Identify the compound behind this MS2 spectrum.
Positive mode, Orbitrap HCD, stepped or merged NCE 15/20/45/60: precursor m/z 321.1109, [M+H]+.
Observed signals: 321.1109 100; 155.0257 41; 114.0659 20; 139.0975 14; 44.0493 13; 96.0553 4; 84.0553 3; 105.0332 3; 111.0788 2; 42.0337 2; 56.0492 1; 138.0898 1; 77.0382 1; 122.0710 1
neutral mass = 320.1040
precursor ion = C15H18ClN4O2+
fragments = 155.0257 C8H8ClO+, 139.0975 C6H11N4+, 96.0553 C4H6N3+, 84.0553 C3H6N3+, 44.0493 C2H6N+
formula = C15H17ClN4O2
rdbe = 9
groups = amide, methoxy, benzene ring, aryl chloride
name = 2-(3-CHLORO-4-METHOXYPHENYL)-1-{3-METHYL-5H,6H,7H,8H-[1,2,4]TRIAZOLO[4,3-A]PYRAZIN-7-YL}ETHAN-1-ONE
smiles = COc1ccc(CC(=O)N2CCn3c(C)nnc3C2)cc1Cl
